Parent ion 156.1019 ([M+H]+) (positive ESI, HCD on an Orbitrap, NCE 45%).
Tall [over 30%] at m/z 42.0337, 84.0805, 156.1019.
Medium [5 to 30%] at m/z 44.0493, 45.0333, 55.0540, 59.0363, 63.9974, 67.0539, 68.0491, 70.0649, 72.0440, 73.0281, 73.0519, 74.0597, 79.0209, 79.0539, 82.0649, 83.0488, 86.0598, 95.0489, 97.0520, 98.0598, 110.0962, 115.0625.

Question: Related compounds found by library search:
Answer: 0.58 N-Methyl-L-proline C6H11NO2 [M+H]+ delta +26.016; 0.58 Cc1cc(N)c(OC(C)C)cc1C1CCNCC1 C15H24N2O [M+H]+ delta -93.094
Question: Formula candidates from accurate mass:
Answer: C8H13NO2 (0.0 ppm)
Question: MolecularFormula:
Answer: C8H13NO2
Question: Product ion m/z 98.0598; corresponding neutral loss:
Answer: C3H6O
Question: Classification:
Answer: Organoheterocyclic compounds > Oxazinanes > Morpholines
Question: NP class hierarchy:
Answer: Alkaloids > Ornithine alkaloids
Question: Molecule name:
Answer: Scopine
Question: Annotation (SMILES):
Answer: CN1C2CC(O)CC1C1OC12
